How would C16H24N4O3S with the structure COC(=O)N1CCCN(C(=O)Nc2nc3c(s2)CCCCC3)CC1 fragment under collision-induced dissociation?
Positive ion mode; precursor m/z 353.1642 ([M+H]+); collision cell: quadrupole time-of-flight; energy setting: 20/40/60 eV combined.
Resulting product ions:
large (over 30%): 159.114 [C7H15N2O2+],195.060 [C9H11N2OS+] | medium (5 to 30%): 127.088 [C6H11N2O+],197.056 | small (up to 5%): 91.055,93.070,99.092 [C5H11N2+],138.997 [C5H3N2OS+],353.165 [C16H25N4O3S+]
CCS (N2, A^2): 180.5
